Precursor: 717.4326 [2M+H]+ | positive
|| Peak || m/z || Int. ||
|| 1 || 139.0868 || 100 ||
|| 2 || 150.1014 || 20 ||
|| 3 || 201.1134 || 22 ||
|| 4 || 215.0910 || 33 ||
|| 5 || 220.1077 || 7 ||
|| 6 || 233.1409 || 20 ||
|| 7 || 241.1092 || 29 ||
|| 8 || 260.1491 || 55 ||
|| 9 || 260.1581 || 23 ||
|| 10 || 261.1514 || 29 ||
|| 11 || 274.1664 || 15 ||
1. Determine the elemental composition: C18H26N6O2
2. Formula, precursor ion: C36H53N12O4+
3. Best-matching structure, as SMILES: COCCn1cc(CNC2CC(=O)N(C3CC3)C2c2ccnn2C)cn1
4. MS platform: Bruker timsTOF Pro 2
5. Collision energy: 60 eV
6. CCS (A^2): 261.5
